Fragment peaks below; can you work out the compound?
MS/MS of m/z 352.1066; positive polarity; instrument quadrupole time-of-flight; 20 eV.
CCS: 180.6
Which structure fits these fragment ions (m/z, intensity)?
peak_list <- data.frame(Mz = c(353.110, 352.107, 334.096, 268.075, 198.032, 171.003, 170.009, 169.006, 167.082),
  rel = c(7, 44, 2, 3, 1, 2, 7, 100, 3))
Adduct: [M+H]+
Formula: C16H18ClN3O4
Smiles: c1(Cl)ccc(OC)c(C(=O)NCC2CCOC2c2nc(C)no2)c1
